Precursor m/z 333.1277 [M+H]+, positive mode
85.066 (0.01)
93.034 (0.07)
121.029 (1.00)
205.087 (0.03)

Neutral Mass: 332.1195
Formula: C17H20N2O3S
Precursor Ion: C17H21N2O3S+
Fragments: 205.087 C12H13O3+, 121.029 C7H5O2+, 93.034 C6H5O+
Groups: amide; benzene ring; thiazole
Smiles: Cc1csc(N(C)C(=O)c2ccc(OC3CCOCC3)cc2)n1
Instrument: Bruker timsTOF Pro 2
Collision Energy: 40 eV
Ccs: 185.6
